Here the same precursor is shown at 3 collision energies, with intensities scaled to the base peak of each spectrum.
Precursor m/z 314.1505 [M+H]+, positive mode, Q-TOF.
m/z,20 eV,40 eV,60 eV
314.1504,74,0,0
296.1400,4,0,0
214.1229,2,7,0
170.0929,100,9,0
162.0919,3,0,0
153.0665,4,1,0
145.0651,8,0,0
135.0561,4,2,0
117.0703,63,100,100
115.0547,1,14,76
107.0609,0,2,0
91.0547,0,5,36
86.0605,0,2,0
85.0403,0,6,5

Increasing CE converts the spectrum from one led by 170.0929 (C7H12N3O2+) to one led by 117.0703 (C9H9+).
Fragments	170.0929 C7H12N3O2+, 117.0703 C9H9+, 115.0547 C9H7+, 91.0547 C7H7+
Formula	C17H19N3O3
Smiles	O=C(NC1COCC1Oc1cn[nH]c1)C1Cc2ccccc2C1
